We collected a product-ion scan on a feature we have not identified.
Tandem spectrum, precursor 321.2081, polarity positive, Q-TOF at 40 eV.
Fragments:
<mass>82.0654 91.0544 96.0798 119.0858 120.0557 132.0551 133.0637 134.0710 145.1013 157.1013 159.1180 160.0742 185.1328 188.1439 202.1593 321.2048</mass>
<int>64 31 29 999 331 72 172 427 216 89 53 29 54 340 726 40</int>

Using [M+H]+, the arithmetic 321.2081 - 1.0073 gives 320.2008 Da for M.
Candidates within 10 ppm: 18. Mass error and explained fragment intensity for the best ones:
C17H25FN4O -1.3 ppm, 99%
C20H24N4 +2.3 ppm, 99%
C19H29ClN2 -3.4 ppm, 71%
C10H22F2N10 +3.5 ppm, 75%
C17H28N4S -8.3 ppm, 99%
Tie-break: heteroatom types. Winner C20H24N4 (+2.3 ppm, RDBE 11); runner-up C17H28N4S needs more element kinds.
Key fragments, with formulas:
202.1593 C14H20N+, loss of C6H5N3
188.1439 C13H18N+, loss of C7H7N3
157.1013 C12H13+, loss of C8H12N4
145.1013 C11H13+, loss of C9H12N4
134.0710 C7H8N3+, loss of C13H17N
133.0637 C7H7N3+, loss of C13H18N
132.0551 C7H6N3+, loss of C13H19N
120.0557 C6H6N3+, loss of C14H19N
119.0858 C9H11+, loss of C11H14N4
Assign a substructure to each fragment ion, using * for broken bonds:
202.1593 *CN1CCCCC1c1cccc(C)c1C
188.1439 *N1CCCCC1c1cccc(C)c1C
157.1013 *CCCC(*)c1cccc(C)c1C
145.1013 *CCC(*)c1cccc(C)c1C
The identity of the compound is C1CCC(c2cccc(C)c2C)N(Cc2cnc3ncccn23)C1, formula C20H24N4.
Chiral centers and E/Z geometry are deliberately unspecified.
